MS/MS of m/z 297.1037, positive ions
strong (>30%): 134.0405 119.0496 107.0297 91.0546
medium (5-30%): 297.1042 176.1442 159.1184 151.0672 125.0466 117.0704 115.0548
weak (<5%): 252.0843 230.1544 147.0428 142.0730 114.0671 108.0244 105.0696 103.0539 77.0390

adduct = [M+H]+
neutral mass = 296.0961
candidate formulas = C11H21ClN2O3S (+1.0 ppm), C17H13FN2O2 (+1.1 ppm), C10H21N2O4PS (+1.5 ppm), C9H18ClFN6S (-7.4 ppm); 40 CHNOPSFCl formulas within 10 ppm
formula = C17H13FN2O2
diagnostic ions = 91.0546 = benzyl/tropylium
rdbe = 12
smiles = N#Cc1ccc(CNC(=O)C2COc3ccccc32)c(F)c1
name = N-[(4-cyano-2-fluorophenyl)methyl]-2,3-dihydro-1-benzofuran-3-carboxamide
instrument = Bruker timsTOF Pro 2
collision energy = 20/40/60 eV combined
ccs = 171.7
